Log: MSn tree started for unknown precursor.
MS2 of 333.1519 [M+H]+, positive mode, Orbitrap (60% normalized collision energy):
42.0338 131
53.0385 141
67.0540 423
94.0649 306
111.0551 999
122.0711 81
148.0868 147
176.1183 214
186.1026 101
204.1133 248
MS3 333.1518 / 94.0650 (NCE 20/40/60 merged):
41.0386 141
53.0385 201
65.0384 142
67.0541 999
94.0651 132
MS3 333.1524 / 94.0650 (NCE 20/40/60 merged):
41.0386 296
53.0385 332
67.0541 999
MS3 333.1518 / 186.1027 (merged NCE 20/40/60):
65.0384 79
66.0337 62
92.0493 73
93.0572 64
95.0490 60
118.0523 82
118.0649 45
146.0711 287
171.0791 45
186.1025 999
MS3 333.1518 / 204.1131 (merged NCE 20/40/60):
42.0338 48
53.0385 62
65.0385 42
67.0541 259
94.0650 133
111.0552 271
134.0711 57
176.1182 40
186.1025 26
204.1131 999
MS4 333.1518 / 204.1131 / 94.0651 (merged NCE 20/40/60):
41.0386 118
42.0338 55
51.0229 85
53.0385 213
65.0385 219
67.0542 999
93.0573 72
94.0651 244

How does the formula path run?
C17H19F2N4O+, minus C11H11F2N3O gives C6H8N+
C17H19F2N4O+, minus C11H11F2N3O gives C6H8N+
C17H19F2N4O+, minus C6H7F2NO gives C11H12N3+
C17H19F2N4O+, minus C6H5F2N gives C11H14N3O+, minus C5H6N2O gives C6H8N+
{"formula": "C17H18F2N4O", "smiles": "Fc1ccc(NC(=O)C2CCCN(c3ccc(C)nn3)C2)c(F)c1"}
